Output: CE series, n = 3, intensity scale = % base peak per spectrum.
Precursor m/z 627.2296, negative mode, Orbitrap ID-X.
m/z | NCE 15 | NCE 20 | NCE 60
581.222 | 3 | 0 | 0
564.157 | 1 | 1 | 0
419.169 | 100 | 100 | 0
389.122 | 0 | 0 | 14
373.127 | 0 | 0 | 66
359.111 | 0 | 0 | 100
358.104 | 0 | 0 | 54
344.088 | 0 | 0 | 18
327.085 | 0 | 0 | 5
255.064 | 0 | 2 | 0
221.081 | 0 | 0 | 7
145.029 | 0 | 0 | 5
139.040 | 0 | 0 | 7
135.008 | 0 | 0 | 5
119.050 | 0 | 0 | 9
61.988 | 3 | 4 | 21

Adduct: [M+HCOO]-
Formula: C28H38O13
Smiles: COc1cc(C2c3cc(OC)c(OC4OC(CO)C(O)C(O)C4O)c(OC)c3CC(CO)C2CO)cc(OC)c1O
